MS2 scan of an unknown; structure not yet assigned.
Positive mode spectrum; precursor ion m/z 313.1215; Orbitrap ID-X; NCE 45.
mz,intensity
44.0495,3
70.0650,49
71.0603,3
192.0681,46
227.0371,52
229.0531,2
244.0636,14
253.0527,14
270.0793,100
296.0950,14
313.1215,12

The [M+H]+ assignment implies a neutral mass of 313.1215 - 1.0073 = 312.1142 Da.
24 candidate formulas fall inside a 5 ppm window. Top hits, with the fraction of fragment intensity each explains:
C17H17ClN4 +0.2 ppm, 100%
C12H14F2N6O2 -1.3 ppm, 100%
C7H15ClF2N10 +1.4 ppm, 99%
Parsimony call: C17H17ClN4 (+0.2 ppm, RDBE 11) beats C12H14F2N6O2, which covers the fragments equally but needs more heteroatom kinds.
Fragment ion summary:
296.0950 C17H15ClN3+, loss of ammonia (H3N)
270.0793 C15H13ClN3+, loss of C2H5N
253.0527 C15H10ClN2+, loss of C2H8N2
244.0636 C13H11ClN3+, loss of C4H7N
227.0371 C13H8ClN2+, loss of C4H10N2
192.0681 C13H8N2+, loss of C4H10ClN2
70.0650 C4H8N+, loss of C13H10ClN3
The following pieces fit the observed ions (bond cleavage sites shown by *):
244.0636 *N(*)C1=Nc2cc(Cl)ccc2Nc2ccccc21
227.0371 *C1=Nc2cc(Cl)ccc2Nc2ccccc21
192.0681 *C1=Nc2cc(*)ccc2Nc2ccccc21
70.0650 *CCNCC*
Verdict: N-Desmethylclozapine, formula C17H17ClN4, SMILES Clc1ccc2c(c1)N=C(N1CCNCC1)c1ccccc1N2.
Name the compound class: Dibenzodiazepines
